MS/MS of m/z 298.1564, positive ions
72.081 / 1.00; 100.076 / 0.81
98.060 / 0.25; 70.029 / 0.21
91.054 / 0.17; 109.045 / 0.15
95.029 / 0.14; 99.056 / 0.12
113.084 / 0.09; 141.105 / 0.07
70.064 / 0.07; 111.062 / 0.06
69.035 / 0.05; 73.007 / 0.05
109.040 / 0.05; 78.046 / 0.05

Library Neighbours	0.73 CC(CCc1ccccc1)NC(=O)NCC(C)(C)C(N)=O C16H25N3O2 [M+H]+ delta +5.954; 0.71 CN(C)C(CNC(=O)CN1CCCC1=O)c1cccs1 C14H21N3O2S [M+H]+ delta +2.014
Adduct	[M+H]+
Neutral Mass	297.1489
Formula	C14H20FN3O3
Diagnostic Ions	109.045 = fluorobenzyl
Rdbe	6
Smiles	CC(C)(CNC(=O)NCCOc1cccc(F)c1)C(N)=O
Instrument	Bruker timsTOF Pro 2
Collision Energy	60 eV
Ccs	167.3
